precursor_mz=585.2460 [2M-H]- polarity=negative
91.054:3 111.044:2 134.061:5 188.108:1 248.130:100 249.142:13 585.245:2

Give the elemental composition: C15H19NO5. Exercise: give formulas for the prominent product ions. 248.130 C14H18NO3-; 134.061 C8H8NO-; 91.054 C7H7-. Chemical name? 2-(4-{[3-(2-hydroxyethyl)oxolan-3-yl]carbamoyl}phenyl)acetic acid. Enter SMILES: O=C(O)Cc1ccc(C(=O)NC2(CCO)CCOC2)cc1. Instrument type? Bruker timsTOF Pro 2. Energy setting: stepped 20/40/60 eV. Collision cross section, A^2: 240.2.
